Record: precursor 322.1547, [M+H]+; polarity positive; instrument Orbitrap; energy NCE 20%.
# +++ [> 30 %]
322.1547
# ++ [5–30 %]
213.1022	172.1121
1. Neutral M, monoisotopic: 321.1477
2. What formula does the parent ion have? C19H20N3O2+
3. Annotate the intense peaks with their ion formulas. 213.1022 C13H13N2O+; 172.1121 C12H14N+
4. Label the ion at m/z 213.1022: C13H13N2O+
5. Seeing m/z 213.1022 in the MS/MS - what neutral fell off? C6H7NO
6. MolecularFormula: C19H19N3O2
7. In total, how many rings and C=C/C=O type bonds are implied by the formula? 12
8. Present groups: amide, benzene ring, pyridine, furan
9. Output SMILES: CCCc1cc(C(=O)NN=Cc2ccc(C)o2)c2ccccc2n1
